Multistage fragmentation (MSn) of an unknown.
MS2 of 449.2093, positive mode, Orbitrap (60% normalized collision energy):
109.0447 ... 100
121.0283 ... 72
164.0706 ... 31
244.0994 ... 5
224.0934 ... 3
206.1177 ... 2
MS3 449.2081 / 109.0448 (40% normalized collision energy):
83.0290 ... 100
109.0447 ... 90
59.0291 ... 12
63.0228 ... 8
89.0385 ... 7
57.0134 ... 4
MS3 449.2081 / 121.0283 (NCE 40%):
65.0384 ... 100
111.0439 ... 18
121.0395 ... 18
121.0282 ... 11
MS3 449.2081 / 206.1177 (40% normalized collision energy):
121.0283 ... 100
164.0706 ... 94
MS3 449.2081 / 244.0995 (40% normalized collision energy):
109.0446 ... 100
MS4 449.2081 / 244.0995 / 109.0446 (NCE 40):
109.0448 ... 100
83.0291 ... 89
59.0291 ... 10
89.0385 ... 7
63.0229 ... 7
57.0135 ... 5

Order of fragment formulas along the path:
C24H26FN6O2+, minus C17H20N6O2 gives C7H6F+
C24H26FN6O2+, minus C17H21FN6 gives C7H5O2+
C24H26FN6O2+, minus C12H10FN5 gives C12H16NO2+
C24H26FN6O2+, minus C12H15NO2 gives C12H11FN5+, minus C5H5N5 gives C7H6F+
What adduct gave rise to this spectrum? [M+H]+
Q: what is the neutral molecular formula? C24H25FN6O2
Top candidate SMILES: CC(C)Oc1ccc(C(=O)NCCn2ncc3c(NCc4ccc(F)cc4)ncnc32)cc1
